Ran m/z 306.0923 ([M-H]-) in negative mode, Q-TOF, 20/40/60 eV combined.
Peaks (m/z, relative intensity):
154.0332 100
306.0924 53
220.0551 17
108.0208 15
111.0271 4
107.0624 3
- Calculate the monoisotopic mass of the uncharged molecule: 307.0991
- Proposed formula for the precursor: C14H16N3O3S-
- Can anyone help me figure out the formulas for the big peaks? 220.0551 C10H10N3OS-, 154.0332 C7H8NOS-, 108.0208 C4H2N3O-
- The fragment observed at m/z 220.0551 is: C10H10N3OS-
- Loss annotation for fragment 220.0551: C4H6O2
- Determine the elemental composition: C14H17N3O3S
- How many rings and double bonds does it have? 8
- Detected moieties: carboxylic acid; amide; thiophene; pyrazole
- Known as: 2-[3-(3-ethylthiophene-2-amido)-1H-pyrazol-1-yl]-2-methylpropanoic acid
- Molecular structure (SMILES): CCc1ccsc1C(=O)Nc1ccn(C(C)(C)C(=O)O)n1
